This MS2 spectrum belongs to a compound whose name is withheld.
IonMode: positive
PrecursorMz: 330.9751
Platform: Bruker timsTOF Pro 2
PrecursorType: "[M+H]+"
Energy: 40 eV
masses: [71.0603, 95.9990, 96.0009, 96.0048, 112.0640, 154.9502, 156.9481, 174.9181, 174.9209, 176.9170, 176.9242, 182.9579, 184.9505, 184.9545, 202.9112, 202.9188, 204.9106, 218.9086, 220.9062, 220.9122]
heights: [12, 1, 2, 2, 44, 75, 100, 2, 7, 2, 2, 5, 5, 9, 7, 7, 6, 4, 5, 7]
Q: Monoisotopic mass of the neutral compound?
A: 329.9674
Q: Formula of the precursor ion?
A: C11H12BrN2O3S+
Q: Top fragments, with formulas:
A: 218.9086 C6H4BrO2S+, 174.9209 C5H4BrS+, 112.0640 C5H8N2O+, 71.0603 C3H7N2+
Q: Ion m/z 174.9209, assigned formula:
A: C5H4BrS+
Q: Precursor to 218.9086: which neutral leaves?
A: C5H8N2O
Q: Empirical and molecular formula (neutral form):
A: C11H11BrN2O3S
Q: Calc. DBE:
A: 7
Q: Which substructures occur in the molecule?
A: benzene ring, aryl bromide
Q: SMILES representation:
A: CCc1noc(CS(=O)(=O)c2ccc(Br)cc2)n1
